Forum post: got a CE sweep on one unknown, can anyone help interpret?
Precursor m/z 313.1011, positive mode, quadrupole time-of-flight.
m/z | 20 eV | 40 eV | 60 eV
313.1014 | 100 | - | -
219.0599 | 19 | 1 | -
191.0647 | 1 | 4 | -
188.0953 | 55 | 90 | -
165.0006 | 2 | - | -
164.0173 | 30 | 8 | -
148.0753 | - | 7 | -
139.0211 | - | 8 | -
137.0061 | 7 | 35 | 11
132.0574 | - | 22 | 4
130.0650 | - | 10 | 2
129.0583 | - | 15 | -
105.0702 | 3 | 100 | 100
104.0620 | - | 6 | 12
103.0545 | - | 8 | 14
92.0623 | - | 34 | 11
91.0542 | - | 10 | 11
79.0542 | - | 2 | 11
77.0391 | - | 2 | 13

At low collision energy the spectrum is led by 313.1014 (C17H17N2O2S+); at high energy, 105.0702 (C8H9+) takes over.
{"adduct": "[M+H]+", "fragments": "219.0599 C11H11N2OS+, 188.0953 C11H12N2O+, 137.0061 C7H5OS+, 105.0702 C8H9+, 104.0620 C8H8+, 103.0545 C8H7+, 92.0623 C7H8+, 91.0542 C7H7+", "formula": "C17H16N2O2S", "smiles": "Cc1ccccc1Cc1nnc(CSc2ccccc2O)o1", "name": "2-[({5-[(2-methylphenyl)methyl]-1,3,4-oxadiazol-2-yl}methyl)sulfanyl]phenol"}
